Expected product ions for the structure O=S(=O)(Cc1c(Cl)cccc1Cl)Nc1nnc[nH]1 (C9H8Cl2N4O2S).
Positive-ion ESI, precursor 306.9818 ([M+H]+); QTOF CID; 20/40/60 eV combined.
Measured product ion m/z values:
MZ I(rel) label
158.977 100 C7H5Cl2+
243.020 20
123.000 12 C7H4Cl+
131.003 8 C2H3N4OS+
124.007 5 C7H5Cl+
89.039 5 C7H5+
207.043 4
97.052 3
132.961 3
99.000 2
